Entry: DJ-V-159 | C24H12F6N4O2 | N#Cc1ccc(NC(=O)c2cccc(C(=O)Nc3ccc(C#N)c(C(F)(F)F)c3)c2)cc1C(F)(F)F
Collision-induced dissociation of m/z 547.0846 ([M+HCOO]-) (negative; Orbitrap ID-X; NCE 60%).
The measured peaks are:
Mass | 143.0051 | 163.0113 | 168.0066 | 185.0329 | 186.0169 | 191.0059 | 211.0121 | 226.0469 | 246.0529 | 287.0428 | 289.0585 | 295.0315 | 314.0536 | 501.0768
relative abundance | 2 | 3 | 3 | 100 | 7 | 22 | 58 | 5 | 3 | 5 | 24 | 2 | 3 | 4
